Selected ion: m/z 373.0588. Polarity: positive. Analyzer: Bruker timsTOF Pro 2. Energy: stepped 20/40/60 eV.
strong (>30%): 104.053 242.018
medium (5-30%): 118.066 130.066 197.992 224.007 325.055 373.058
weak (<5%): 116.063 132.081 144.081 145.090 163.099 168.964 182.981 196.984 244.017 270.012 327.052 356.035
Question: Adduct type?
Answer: [M+H]+
Question: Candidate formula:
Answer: C15H21BrN2O2S
Question: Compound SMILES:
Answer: CSCCC(N)C(=O)N1CCOC(c2ccccc2Br)C1
Question: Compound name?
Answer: 2-amino-1-[2-(2-bromophenyl)morpholin-4-yl]-4-(methylsulfanyl)butan-1-one
